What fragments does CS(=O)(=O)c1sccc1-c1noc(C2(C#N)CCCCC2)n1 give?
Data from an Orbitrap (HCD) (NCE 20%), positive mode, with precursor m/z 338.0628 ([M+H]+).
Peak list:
108.0804 100
140.0036 46
81.0695 28
338.0626 22
202.9942 13
67.0540 4
